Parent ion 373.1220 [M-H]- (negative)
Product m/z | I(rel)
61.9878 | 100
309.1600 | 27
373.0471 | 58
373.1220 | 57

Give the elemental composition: C19H22N2O4S
Interpreted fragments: 309.1600 C19H21N2O2-
Candidate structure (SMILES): COc1ccc(-c2cncc(C(=O)NCC3CCS(=O)(=O)CC3)c2)cc1
MS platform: Orbitrap ID-X
Energy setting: NCE 20%
